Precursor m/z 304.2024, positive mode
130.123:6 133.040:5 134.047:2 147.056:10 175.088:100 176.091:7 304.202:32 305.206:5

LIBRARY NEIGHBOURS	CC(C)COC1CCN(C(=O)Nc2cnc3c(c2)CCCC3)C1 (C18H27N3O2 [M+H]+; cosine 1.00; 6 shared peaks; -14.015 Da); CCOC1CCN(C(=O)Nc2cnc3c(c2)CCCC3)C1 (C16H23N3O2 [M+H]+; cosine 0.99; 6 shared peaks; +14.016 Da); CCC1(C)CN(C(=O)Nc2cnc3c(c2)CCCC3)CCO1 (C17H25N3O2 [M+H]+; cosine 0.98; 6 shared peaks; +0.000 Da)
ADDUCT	[M+H]+
NEUTRAL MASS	303.1947
FORMULA	C17H25N3O2
FRAGMENTS	175.088 C10H11N2O+, 147.056 C8H7N2O+, 133.040 C7H5N2O+, 130.123 C7H16NO+
SMILES	O=C(Nc1cnc2c(c1)CCCC2)N1CCCC(CO)CC1
NAME	4-(hydroxymethyl)-N-(5,6,7,8-tetrahydroquinolin-3-yl)azepane-1-carboxamide
INSTRUMENT	Bruker timsTOF Pro 2
COLLISION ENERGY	20/40/60 eV combined
CCS	181.1
